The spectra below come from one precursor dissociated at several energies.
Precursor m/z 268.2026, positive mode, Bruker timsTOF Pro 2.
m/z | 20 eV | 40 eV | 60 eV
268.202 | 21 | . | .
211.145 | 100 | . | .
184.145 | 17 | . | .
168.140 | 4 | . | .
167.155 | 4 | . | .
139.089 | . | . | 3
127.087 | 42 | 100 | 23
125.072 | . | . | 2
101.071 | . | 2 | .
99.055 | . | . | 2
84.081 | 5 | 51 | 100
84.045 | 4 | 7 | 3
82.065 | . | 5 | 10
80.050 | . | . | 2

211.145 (C11H19N2O2+) dominates at low energy and 84.081 (C5H10N+) at high energy.
Question: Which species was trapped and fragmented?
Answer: [M+H]+
Question: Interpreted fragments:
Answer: 211.145 C11H19N2O2+, 184.145 C9H18N3O+, 127.087 C6H11N2O+, 84.081 C5H10N+, 82.065 C5H8N+
Question: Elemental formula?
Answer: C14H25N3O2
Question: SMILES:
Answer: N1(C(=O)NC2CCN(C(=O)CC(C)C)CC2)CCC1
